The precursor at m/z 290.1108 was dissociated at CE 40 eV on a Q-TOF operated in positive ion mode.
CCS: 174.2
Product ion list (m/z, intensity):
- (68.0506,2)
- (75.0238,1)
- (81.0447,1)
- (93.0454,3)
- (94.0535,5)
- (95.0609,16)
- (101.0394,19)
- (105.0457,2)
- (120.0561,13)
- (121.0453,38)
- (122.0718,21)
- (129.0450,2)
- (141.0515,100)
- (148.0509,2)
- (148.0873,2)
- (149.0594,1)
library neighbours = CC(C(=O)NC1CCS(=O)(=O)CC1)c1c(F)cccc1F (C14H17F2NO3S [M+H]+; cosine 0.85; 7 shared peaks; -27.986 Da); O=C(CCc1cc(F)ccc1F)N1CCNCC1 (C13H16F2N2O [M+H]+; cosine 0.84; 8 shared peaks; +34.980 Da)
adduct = [M+H]+
neutral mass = 289.1027
candidate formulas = C17H17ClFN (+0.6 ppm), C15H13F2N3O (+3.0 ppm), C12H20ClN3OS (+6.8 ppm), C8H19NO10 (+9.1 ppm); 31 CHNOPSFCl formulas within 10 ppm
formula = C15H13F2N3O
smiles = CC(C(=O)N1Cc2cncnc2C1)c1ccc(F)cc1F
